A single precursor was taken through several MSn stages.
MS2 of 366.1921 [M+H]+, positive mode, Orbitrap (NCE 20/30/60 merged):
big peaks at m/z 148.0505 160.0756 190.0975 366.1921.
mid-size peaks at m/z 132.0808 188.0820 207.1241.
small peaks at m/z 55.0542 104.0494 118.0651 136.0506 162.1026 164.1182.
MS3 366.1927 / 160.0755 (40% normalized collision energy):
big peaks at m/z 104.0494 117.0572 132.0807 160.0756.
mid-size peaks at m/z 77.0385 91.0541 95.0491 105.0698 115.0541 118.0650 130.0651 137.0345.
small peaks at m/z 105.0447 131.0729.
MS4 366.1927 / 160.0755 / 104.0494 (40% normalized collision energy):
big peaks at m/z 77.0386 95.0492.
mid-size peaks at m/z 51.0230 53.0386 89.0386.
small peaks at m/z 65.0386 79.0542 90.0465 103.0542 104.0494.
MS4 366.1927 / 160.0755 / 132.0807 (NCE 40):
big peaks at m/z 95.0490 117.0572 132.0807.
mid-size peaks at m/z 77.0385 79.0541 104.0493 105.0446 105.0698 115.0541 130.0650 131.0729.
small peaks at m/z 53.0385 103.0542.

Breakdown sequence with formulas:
C20H24N5O2+, minus C10H14N4O gives C10H10NO+, minus C3H4O gives C7H6N+
C20H24N5O2+, minus C10H14N4O gives C10H10NO+, minus CO gives C9H10N+
1. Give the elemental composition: C20H23N5O2
2. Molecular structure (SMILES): O=C(Nc1ccc(N2CCCC2)nc1)NC1CC(=O)N(c2ccccc2)C1
